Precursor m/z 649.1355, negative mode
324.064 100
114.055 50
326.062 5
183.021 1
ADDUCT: [2M-H]-
FORMULA: C15H16ClNO5
FRAGMENTS: 324.064 C15H15ClNO5-, 114.055 C5H8NO2-
GROUPS: carboxylic acid; amide; benzene ring; pyrrolidine; aryl chloride
SMILES: C1COc2cc(CC(=O)N3CCC(C(=O)O)C3)cc(Cl)c2O1
INSTRUMENT: Bruker timsTOF Pro 2
COLLISION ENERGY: stepped 20/40/60 eV
CCS: 231.0
